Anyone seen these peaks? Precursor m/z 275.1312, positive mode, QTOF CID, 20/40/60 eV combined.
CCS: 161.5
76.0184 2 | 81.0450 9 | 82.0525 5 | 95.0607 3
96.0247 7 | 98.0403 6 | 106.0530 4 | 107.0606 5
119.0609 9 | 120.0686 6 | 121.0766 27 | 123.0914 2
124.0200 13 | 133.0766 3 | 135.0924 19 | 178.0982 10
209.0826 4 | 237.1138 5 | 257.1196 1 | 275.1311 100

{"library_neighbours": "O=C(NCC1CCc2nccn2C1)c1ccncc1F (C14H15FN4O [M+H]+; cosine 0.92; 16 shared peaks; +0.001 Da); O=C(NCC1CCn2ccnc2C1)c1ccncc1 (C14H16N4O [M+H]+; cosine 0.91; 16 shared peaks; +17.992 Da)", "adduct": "[M+H]+", "formula": "C14H15FN4O", "fragments": "178.0982 C9H12N3O+, 124.0200 C6H3FNO+, 120.0686 C7H8N2+, 119.0609 C7H7N2+, 107.0606 C6H7N2+, 98.0403 C5H5FN+, 96.0247 C5H3FN+, 81.0450 C4H5N2+", "smiles": "O=C(NCC1CCn2ccnc2C1)c1ccncc1F"}
